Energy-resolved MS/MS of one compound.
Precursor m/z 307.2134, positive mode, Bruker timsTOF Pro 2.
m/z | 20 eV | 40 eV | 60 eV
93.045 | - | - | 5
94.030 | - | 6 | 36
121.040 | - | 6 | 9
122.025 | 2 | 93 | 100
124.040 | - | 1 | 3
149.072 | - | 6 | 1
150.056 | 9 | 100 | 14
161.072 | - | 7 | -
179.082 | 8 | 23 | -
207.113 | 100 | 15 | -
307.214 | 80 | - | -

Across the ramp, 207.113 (C11H15N2O2+) is the base peak at the low end and 122.025 (C6H4NO2+) at the high end.
1. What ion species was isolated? [M+H]+
2. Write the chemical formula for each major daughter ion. 207.113 C11H15N2O2+, 179.082 C9H11N2O2+, 150.056 C8H8NO2+, 122.025 C6H4NO2+, 94.030 C5H4NO+
3. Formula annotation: C16H26N4O2
4. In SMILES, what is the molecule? CCOc1ncccc1C(=O)NCC(C)N1CCN(C)CC1
5. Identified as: 2-ethoxy-N-[2-(4-methylpiperazin-1-yl)propyl]pyridine-3-carboxamide
